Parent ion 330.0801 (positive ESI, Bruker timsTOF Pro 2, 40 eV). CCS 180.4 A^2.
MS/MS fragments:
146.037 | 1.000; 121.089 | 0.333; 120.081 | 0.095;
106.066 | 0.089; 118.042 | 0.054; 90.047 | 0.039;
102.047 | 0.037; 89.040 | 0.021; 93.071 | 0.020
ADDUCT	[M+H]+
NEUTRAL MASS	329.0722
PRECURSOR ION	C17H16NO4S+
FRAGMENTS	146.037 C9H6O2+; 121.089 C8H11N+; 120.081 C8H10N+; 118.042 C8H6O+; 106.066 C7H8N+
FORMULA	C17H15NO4S
RDBE	11
GROUPS	aniline nitrogen; sulfonamide; benzene ring
SMILES	Cc1cc(C)cc(NS(=O)(=O)c2ccc3oc(=O)ccc3c2)c1
